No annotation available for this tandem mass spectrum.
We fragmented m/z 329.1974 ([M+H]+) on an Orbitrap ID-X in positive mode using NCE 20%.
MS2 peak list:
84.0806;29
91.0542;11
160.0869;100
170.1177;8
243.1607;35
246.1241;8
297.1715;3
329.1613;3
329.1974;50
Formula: C18H24N4O2
Smiles: COCCC(=O)N1CCCCC1c1nncn1Cc1ccccc1
Name: 1-[2-(4-BENZYL-4H-1,2,4-TRIAZOL-3-YL)PIPERIDIN-1-YL]-3-METHOXYPROPAN-1-ONE
